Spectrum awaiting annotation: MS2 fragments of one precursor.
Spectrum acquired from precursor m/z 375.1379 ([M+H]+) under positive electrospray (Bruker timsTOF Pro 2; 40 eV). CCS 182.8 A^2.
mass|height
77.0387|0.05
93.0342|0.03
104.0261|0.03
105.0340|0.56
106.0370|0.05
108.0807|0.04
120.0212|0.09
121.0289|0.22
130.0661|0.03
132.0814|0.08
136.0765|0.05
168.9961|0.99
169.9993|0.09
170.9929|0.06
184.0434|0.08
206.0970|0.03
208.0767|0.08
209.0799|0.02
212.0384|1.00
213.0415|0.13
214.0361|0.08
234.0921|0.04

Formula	C19H22N2O4S
Smiles	c1cccc2c1CC(OC)CN2C(=O)c1cccc(S(=O)(=O)N(C)C)c1
